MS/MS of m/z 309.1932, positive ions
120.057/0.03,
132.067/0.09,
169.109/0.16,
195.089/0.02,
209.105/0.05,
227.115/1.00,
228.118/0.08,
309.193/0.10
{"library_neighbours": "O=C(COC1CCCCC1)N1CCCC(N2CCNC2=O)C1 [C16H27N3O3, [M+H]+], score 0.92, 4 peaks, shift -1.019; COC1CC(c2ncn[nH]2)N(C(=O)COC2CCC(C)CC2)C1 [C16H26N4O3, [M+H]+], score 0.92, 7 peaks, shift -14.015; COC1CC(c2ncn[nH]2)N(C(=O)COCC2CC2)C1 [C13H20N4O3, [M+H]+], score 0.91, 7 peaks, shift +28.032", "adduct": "[M+H]+", "candidate_formulas": "C15H24N4O3 (+3.5 ppm), C15H32O2S2 (+5.0 ppm), C15H24F4N2 (-5.3 ppm), C15H27ClF2N2 (+9.2 ppm); 15 CHNOPSFCl formulas within 10 ppm", "formula": "C15H24N4O3", "groups": "amide; methoxy; pyrrolidine", "smiles": "COC1CC(c2ncn[nH]2)N(C(=O)COC2CCCCC2)C1", "instrument": "Bruker timsTOF Pro 2", "collision_energy": "20 eV", "ccs": "175.5"}
